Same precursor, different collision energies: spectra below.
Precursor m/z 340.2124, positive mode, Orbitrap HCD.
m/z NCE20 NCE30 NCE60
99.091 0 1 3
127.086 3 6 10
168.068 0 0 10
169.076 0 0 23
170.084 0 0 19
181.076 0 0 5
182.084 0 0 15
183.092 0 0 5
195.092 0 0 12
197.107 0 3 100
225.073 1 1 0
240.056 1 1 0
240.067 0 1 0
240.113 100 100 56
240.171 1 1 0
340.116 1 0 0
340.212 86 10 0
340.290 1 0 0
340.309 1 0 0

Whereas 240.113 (C14H14N3O+) is the most intense fragment under gentle conditions, 197.107 (C13H13N2+) prevails under harsh ones.
Selected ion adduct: [M+H]+
Determine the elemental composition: C19H25N5O
Identify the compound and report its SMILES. CN1CCN(C(=O)N2CCC(c3ccc4cccnc4n3)CC2)CC1
